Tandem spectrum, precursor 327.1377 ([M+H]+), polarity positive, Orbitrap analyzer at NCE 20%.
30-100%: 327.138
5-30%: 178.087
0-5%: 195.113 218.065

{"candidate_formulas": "C15H22N2O4S (+1.2 ppm), C18H21F3S (-3.6 ppm), C13H27O5PS (-3.9 ppm); 29 CHNOPSFCl formulas within 5 ppm", "formula": "C15H22N2O4S", "fragments": "178.087 C10H12NO2+", "smiles": "CC(C)Cc1cc(C(=O)NC2(C)CCS(=O)(=O)C2)cc(=O)[nH]1"}
